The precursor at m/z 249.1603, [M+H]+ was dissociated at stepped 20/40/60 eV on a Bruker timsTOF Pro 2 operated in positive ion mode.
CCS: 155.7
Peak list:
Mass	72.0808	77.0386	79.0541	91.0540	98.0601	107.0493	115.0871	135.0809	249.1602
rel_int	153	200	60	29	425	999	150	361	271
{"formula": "C14H20N2O2", "smiles": "CC(Cc1ccc(O)cc1)NC(=O)N1CCCC1", "name": "N-[1-(4-hydroxyphenyl)propan-2-yl]pyrrolidine-1-carboxamide"}
